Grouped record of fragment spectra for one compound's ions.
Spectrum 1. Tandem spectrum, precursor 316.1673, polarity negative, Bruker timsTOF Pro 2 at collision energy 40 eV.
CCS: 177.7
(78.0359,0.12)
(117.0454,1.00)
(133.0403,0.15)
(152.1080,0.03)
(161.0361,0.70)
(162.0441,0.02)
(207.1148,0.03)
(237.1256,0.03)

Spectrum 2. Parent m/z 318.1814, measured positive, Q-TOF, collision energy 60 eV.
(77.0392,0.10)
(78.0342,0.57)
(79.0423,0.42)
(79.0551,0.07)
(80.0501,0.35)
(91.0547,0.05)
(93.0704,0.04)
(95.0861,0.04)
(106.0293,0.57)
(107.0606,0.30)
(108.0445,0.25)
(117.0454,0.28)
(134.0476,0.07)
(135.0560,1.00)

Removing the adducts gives 317.1746 from 316.1673 as [M-H]-, 317.1741 from 318.1814 as [M+H]+.
formula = C17H23N3O3
fragments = from the [M+H]+ precursor, 135.0560 C7H7N2O+, 106.0293 C6H4NO+, 80.0501 C5H6N+, 79.0423 C5H5N+, 78.0342 C5H4N+
smiles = O=C(NCC(=O)N1CCCC1C1CCOCC1)c1cccnc1
name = N-{2-[2-(oxan-4-yl)pyrrolidin-1-yl]-2-oxoethyl}pyridine-3-carboxamide
